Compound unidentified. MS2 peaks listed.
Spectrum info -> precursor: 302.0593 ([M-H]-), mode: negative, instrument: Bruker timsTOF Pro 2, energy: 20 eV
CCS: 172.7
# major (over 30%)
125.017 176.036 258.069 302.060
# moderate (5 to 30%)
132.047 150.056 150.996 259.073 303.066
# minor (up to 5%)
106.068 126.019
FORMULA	C16H14ClNO3
SMILES	Cc1ccc(C(=O)O)cc1NC(=O)Cc1cccc(Cl)c1
